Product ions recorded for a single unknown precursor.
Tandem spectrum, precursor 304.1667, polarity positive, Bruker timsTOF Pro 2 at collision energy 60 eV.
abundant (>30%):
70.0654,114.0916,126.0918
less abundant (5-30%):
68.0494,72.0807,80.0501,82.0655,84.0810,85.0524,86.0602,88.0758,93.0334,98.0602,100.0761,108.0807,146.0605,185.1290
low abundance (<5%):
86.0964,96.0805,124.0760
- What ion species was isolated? [M+H]+
- Formula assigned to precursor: C16H22N3O3+
- Which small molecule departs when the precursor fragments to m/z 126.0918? C9H10N2O2
- Formula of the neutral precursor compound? C16H21N3O3
- Substructure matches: amide; tertiary amine; benzene ring; morpholine
- SMILES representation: CC(=O)NCC1CN(C(C)c2nc3ccccc3o2)CCO1
